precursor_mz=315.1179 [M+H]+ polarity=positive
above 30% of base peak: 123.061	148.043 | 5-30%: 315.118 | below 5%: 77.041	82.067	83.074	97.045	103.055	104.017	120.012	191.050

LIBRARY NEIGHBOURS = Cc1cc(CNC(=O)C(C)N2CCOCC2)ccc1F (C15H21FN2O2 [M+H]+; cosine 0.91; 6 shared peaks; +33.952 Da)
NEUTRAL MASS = 314.1100
FORMULA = C14H19FN2O3S
FRAGMENTS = 148.043 C5H10NO2S+, 123.061 C8H8F+
SMILES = Cc1ccc(CNC(=O)CN2CCS(=O)(=O)CC2)cc1F
NAME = 2-(1,1-dioxo-1lambda6-thiomorpholin-4-yl)-N-[(3-fluoro-4-methylphenyl)methyl]acetamide
INSTRUMENT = Bruker timsTOF Pro 2
COLLISION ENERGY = stepped 20/40/60 eV
CCS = 181.8
